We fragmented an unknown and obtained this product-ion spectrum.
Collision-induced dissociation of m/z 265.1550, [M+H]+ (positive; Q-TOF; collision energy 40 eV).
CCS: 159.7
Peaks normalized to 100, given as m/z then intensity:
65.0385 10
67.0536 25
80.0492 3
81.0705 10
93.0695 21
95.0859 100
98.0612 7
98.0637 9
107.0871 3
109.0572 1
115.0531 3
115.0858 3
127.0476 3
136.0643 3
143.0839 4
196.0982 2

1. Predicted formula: C14H20N2O3
2. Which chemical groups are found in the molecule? amide, imide
3. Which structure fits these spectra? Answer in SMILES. CCN(C(=O)C1=CCCCCC1)C1CC(=O)NC1=O
